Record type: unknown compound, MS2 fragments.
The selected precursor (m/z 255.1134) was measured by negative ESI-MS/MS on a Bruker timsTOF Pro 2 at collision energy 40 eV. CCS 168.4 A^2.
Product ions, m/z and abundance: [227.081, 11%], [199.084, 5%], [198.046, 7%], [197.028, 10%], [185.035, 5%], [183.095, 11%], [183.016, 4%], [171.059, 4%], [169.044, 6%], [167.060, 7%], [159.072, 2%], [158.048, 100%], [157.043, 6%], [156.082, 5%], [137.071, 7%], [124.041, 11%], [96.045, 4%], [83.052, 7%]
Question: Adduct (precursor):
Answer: [M-H]-
Question: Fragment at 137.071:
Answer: C7H9N2O-
Question: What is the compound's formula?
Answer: C15H16N2O2
Question: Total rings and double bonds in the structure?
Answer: 9
Question: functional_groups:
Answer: amide, benzene ring
Question: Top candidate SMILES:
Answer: CC1(C(=O)Nc2nc(-c3ccccc3)co2)CCC1
